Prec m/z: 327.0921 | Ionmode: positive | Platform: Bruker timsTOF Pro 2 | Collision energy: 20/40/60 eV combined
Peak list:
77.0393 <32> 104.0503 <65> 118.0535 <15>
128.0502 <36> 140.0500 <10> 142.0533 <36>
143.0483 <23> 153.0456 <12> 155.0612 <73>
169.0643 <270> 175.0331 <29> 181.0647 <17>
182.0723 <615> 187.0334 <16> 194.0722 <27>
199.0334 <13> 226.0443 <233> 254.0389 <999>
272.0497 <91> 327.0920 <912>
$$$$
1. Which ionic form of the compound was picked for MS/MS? [M+H]+
2. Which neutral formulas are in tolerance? C11H18O11 (-0.3 ppm), C16H14N4O2S (+3.3 ppm), C9H15FN4O8 (-7.9 ppm), C10H16ClF5N2O2 (+8.5 ppm); 81 CHNOPSFCl formulas within 10 ppm
3. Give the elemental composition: C16H14N4O2S
4. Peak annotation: 254.0389 C13H8N3OS+; 226.0443 C12H8N3S+; 142.0533 C9H6N2+; 128.0502 C9H6N+; 77.0393 C6H5+
5. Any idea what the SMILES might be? O=C(c1csc(-c2cnn(-c3ccccc3)c2)n1)N1CC(O)C1
